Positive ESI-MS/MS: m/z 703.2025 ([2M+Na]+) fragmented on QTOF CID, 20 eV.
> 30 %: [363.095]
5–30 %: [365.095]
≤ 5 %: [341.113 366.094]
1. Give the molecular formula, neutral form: C16H18F2N2O2S
